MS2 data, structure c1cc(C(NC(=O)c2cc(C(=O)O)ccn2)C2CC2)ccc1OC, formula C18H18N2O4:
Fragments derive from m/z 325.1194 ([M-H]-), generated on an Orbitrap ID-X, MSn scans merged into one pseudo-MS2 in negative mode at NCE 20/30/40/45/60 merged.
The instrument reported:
strong (>30%): 118.0299 281.1294
medium (5-30%): 41.9984 78.0349 186.0560 325.1194
